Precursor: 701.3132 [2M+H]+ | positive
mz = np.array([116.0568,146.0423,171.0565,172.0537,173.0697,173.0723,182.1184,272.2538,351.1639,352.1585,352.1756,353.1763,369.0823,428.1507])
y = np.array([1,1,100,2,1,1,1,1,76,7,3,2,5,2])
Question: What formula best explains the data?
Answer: C20H19FN4O
Question: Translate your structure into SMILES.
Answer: O=C(c1cnn(-c2ccccc2)c1)N1CCN(c2ccc(F)cc2)CC1
Question: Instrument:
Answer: Bruker timsTOF Pro 2
Question: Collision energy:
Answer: 20/40/60 eV combined
